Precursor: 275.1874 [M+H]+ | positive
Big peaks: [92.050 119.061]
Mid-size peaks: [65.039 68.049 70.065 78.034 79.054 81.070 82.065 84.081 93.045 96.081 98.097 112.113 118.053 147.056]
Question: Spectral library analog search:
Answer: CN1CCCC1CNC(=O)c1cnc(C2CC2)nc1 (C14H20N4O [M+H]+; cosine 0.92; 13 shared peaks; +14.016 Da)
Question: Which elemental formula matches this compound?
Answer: C15H22N4O
Question: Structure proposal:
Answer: CC1CCC(CNC(=O)c2cnc(C3CC3)nc2)N1C
Question: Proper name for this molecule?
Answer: 2-cyclopropyl-N-{[(2S,5S)-1,5-dimethylpyrrolidin-2-yl]methyl}pyrimidine-5-carboxamide
Question: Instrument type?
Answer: Bruker timsTOF Pro 2
Question: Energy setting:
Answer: 60 eV
Question: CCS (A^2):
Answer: 171.2
